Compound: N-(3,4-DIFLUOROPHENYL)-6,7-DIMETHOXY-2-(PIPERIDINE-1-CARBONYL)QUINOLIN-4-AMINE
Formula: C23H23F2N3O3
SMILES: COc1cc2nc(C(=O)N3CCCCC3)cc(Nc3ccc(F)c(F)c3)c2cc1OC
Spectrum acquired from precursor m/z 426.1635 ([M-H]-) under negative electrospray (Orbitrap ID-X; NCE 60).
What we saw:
strong (>30%): 368.1212 396.1164 410.1323
medium (5-30%): 255.0365 320.1202 328.1084 348.1146 380.1215 382.1372 390.1271 395.1086 411.1394
